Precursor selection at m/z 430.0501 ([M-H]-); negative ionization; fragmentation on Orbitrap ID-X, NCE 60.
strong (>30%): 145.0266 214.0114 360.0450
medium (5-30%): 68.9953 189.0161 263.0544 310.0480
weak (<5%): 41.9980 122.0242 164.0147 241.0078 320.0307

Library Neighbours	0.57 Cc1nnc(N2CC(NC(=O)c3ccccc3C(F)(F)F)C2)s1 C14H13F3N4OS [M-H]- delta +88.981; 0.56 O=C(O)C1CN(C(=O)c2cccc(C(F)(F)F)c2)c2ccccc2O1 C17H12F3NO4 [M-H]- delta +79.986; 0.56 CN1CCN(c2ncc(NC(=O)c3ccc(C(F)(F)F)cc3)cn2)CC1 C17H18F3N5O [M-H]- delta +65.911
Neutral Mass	431.0568
Formula	C17H10F9NO2
Fragments	145.0266 C7H4F3-, 68.9953 CF3-, 41.9980 CNO-
Diagnostic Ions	41.9980 = cyanate
Smiles	O=C(Nc1ccc(C(O)(C(F)(F)F)C(F)(F)F)cc1)c1ccc(C(F)(F)F)cc1
